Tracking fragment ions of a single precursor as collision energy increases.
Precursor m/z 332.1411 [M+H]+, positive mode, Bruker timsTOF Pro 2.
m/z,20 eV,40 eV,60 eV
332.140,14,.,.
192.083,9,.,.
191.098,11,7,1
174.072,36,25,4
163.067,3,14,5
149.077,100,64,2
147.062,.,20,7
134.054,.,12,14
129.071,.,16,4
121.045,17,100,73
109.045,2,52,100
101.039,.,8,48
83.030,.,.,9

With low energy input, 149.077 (C10H10F+) is the prominent product ion; with high energy input, 109.045 (C7H6F+) is.
Can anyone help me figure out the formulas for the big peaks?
191.098 C11H12FN2+; 163.067 C9H8FN2+; 149.077 C10H10F+; 147.062 C10H8F+; 121.045 C8H6F+; 109.045 C7H6F+; 101.039 C8H5+
What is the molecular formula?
C17H18FN3O3
Elucidated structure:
NC(=O)C1CCC(c2nc(C3(c4ccc(F)cc4)CCC3)no2)O1
